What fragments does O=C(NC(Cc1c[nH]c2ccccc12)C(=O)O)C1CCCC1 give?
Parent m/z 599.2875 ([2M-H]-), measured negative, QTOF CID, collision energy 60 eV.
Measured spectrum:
m/z                   Relative intensity    assignment
74.024                15                    C2H4NO2-
112.076               14                    C6H10NO-
116.050               17                    C8H6N-
124.078               4                     C7H10NO-
126.092               19                    C7H12NO-
130.065               3                     C9H8N-
152.071               24                    C8H10NO2-
159.092               4                     C10H11N2-
170.082               100                   C8H12NO3-
203.082               24                    C11H11N2O2-
255.150               23                    C16H19N2O-
299.140               80                    C17H19N2O3-
